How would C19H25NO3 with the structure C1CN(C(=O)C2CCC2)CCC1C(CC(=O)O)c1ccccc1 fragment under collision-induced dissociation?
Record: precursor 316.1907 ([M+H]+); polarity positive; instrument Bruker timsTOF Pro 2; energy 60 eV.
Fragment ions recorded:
+++ [> 30 %]	79.0549, 82.0656, 91.0546, 115.0546, 128.0622, 129.0700, 132.0810, 174.1281
++ [5–30 %]	80.0498, 84.0811, 105.0705, 107.0497, 117.0701, 138.0920, 141.0702, 142.0778, 143.0848, 145.1016, 155.0853, 198.1280
